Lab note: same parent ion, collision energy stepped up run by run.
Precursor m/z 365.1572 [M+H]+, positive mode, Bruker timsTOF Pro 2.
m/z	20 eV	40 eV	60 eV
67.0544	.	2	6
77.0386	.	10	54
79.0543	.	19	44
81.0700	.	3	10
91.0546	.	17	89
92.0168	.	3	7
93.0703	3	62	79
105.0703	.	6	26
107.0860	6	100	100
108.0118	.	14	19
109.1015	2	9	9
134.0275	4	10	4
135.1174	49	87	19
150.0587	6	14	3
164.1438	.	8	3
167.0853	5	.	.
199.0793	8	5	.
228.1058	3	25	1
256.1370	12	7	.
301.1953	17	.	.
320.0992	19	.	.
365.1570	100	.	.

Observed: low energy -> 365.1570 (C15H29N2O4S2+) base peak; high energy -> 107.0860 (C8H11+) base peak.
FRAGMENTS: 320.0992 C13H22NO4S2+, 301.1953 C15H29N2O2S+, 256.1370 C13H22NO2S+, 228.1058 C11H18NO2S+, 150.0587 C5H12NO2S+, 135.1174 C10H15+, 108.0118 C2H6NO2S+, 107.0860 C8H11+
FORMULA: C15H28N2O4S2
SMILES: CN(C)S(=O)(=O)CCCN1C2CC3CCC2(CS1(=O)=O)C3(C)C
